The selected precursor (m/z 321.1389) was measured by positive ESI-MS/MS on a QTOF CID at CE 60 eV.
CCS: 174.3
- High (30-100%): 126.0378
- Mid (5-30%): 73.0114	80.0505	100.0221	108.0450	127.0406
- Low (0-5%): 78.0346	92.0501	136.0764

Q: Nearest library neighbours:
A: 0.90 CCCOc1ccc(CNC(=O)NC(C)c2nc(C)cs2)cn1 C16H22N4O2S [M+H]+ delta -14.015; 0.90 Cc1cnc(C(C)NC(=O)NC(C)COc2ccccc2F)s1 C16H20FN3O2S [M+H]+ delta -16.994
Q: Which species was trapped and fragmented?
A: [M+H]+
Q: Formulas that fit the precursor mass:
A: C11H23ClF2N2O4 (+0.6 ppm), C15H20N4O2S (+2.9 ppm), C12H24ClF3N2S (+4.8 ppm); 49 CHNOPSFCl formulas within 10 ppm
Q: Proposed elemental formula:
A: C15H20N4O2S
Q: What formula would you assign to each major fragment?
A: 126.0378 C6H8NS+, 108.0450 C6H6NO+, 80.0505 C5H6N+
Q: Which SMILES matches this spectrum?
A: CCOc1ncccc1CNC(=O)NC(C)c1nc(C)cs1
